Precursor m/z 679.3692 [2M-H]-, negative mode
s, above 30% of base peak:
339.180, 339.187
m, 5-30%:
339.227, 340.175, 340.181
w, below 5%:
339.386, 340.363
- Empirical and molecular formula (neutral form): C19H24N4O2
- Instrument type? Bruker timsTOF Pro 2
- CE: 20 eV
